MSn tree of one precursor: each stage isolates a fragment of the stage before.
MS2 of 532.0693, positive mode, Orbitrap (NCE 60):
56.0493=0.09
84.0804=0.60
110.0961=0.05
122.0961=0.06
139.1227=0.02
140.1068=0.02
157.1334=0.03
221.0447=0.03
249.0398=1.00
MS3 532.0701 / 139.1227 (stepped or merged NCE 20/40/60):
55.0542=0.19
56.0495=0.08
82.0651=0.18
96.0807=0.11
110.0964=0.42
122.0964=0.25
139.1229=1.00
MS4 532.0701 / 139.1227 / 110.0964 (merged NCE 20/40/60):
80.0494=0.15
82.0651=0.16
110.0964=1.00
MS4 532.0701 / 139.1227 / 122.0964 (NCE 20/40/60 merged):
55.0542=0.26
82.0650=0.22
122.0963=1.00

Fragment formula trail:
C21H22F3IN3O2+, minus C13H7F3INO2 gives C8H15N2+, minus CH3N gives C7H12N+
C21H22F3IN3O2+, minus C13H7F3INO2 gives C8H15N2+, minus H3N gives C8H12N+
Ion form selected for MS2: [M+H]+. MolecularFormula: C21H21F3IN3O2. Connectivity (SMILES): O=C(c1ccc(F)c(F)c1Nc1ccc(I)cc1F)N1CC(O)(C2CCCCN2)C1. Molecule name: Cobimetinib.
